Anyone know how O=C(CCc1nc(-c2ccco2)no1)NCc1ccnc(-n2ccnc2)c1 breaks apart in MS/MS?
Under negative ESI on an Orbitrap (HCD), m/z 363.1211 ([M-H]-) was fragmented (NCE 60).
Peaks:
strong (>30%): 41.9981 44.9977 67.0297 98.0243 144.0563 176.1188
medium (5-30%): 70.0293 133.0641
weak (<5%): 94.0293 107.0484 112.0766 135.0558
